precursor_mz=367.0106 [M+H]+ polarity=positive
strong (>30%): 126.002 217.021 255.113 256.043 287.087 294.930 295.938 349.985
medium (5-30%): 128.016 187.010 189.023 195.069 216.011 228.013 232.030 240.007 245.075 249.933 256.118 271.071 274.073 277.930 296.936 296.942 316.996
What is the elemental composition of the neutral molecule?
C15H15BrN2O2S
Best-matching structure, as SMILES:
Cc1nscc1C(=O)N1CC(C)(C)Oc2cc(Br)ccc21
Known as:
7-bromo-2,2-dimethyl-4-(3-methyl-1,2-thiazole-4-carbonyl)-3,4-dihydro-2H-1,4-benzoxazine
Instrument:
Bruker timsTOF Pro 2
Collision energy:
40 eV
Collision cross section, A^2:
176.7
